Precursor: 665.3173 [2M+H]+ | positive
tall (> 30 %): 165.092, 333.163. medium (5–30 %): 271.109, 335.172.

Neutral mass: 332.1558
Which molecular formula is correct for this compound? C18H24N2O2S
Annotate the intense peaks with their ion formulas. 333.163 C18H25N2O2S+, 165.092 C10H13O2+
Rings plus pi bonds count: 8
Annotated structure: C1CC1c1nc(C(C)NCc2cc(OC)c(OC)cc2C)cs1
MS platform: Bruker timsTOF Pro 2
Which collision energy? 20 eV
CCS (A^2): 251.3
